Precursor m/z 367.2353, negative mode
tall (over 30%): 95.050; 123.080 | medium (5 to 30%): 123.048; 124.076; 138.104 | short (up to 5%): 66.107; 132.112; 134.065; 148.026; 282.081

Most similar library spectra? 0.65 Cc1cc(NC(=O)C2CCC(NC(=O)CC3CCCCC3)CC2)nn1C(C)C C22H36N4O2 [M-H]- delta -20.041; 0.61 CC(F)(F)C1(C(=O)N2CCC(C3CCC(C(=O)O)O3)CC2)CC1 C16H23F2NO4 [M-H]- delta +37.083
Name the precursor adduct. [M+HCOO]-
Which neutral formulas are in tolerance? C17H30N4O2 (+0.7 ppm), C10H27FN10O (+5.5 ppm), C13H26N10 (+9.0 ppm); 12 CHNOPSFCl formulas within 10 ppm
Composition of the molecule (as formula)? C17H30N4O2
Fragmentation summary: 138.104 C7H12N3-, 123.080 C8H11O-, 95.050 C6H7O-
In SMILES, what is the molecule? CC(C)c1nn(C)cc1NC(=O)NCC(C)(C)C1CCOCC1
Instrument: Bruker timsTOF Pro 2
Which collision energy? 60 eV
CCS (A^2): 197.0
